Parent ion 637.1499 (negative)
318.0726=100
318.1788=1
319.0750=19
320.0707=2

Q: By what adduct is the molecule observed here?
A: [2M-H]-
Q: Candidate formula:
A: C15H14FN3O2S
Q: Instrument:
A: Bruker timsTOF Pro 2
Q: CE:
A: 20 eV
Q: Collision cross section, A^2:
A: 233.5
